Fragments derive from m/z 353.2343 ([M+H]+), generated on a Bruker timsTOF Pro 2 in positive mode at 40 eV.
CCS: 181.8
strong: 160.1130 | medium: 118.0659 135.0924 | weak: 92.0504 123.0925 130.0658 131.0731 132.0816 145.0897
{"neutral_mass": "352.2263", "precursor_ion": "C21H29N4O+", "fragments": "160.1130 C11H14N+; 135.0924 C8H11N2+; 118.0659 C8H8N+", "formula": "C21H28N4O", "rdbe": "10", "groups": "amide; aniline nitrogen; benzene ring; pyridine", "smiles": "c12ccccc1N(CCC(=O)NCc1cccnc1N(C)C)C(C)CC2"}
